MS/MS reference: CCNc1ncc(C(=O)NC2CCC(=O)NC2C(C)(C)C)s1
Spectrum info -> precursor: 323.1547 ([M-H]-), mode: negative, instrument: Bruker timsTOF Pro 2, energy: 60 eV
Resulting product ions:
65.0147 79
97.9949 999
107.0127 96
127.0329 36
140.0170 81
141.0001 78
149.0365 80
167.0268 38
176.0466 229
183.0233 49
237.0460 42
261.1367 124
Ion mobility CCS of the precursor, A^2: 185.6
